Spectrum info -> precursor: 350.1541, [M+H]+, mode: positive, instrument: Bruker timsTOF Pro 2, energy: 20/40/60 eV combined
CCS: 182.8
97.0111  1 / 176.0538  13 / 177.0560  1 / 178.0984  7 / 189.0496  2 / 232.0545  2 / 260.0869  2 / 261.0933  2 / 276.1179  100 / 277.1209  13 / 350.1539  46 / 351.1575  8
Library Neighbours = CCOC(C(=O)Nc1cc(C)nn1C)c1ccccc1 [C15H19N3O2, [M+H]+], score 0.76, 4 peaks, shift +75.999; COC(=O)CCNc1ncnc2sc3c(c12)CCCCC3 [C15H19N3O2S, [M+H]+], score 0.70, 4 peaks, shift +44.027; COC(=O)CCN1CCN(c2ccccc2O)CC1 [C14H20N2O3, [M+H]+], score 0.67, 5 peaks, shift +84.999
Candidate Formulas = C17H23N3O3S (+2.3 ppm), C12H24ClN7OS (+4.8 ppm), C10H23F3N5O3P (-6.4 ppm), C10H24FN3O9 (-8.1 ppm); 60 CHNOPSFCl formulas within 10 ppm
Formula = C17H23N3O3S
Rdbe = 8
Smiles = CCOC(=O)C(C)(C)c1csc(-c2c(CC)c(CC)n[nH]c2=O)n1
Name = ethyl 2-[2-(5,6-diethyl-3-oxo-2,3-dihydropyridazin-4-yl)-1,3-thiazol-4-yl]-2-methylpropanoate
